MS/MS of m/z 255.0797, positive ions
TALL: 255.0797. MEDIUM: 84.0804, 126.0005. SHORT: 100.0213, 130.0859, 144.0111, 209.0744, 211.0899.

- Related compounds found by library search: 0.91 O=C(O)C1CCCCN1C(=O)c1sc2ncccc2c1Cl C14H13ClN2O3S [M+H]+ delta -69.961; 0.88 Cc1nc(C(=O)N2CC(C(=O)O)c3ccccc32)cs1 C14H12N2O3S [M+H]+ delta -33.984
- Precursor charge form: [M+H]+
- Give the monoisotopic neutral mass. 254.0725
- Candidate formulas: C11H14N2O3S (-0.4 ppm), C9H16F2N2S2 (+0.5 ppm), C14H10F4 (+2.2 ppm), C12H7FN6 (+3.2 ppm); 13 CHNOPSFCl formulas within 5 ppm
- Provide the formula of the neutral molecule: C11H14N2O3S
- Which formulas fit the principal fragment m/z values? 126.0005 C5H4NOS+, 84.0804 C5H10N+
- Connectivity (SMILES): Cc1ncsc1C(=O)N1CCCCC1C(=O)O
- Instrument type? Orbitrap ID-X
- Collision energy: NCE 20%
